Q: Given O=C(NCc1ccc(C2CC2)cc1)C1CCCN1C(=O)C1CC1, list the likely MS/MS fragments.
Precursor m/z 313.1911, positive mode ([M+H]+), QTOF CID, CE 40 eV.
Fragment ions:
strong (>30%): 70.065 [C4H8N+] 131.086 [C10H11+]
medium (5-30%): 69.033 [C4H5O+] 91.054 [C7H7+] 115.055 [C9H7+] 116.063 [C9H8+] 129.070 [C10H9+] 138.092 [C8H12NO+]
CCS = 184.0
